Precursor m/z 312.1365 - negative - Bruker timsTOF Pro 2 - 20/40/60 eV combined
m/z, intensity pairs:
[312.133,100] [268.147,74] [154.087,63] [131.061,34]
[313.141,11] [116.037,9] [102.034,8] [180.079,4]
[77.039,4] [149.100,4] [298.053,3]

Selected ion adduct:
[M-H]-
What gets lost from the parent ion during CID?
CO2 (carbon dioxide) to 268.147
Formula:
C17H19N3O3
Annotation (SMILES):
O=C(O)C1CN(C(=O)Cn2ncc3ccccc32)CC1C1CC1
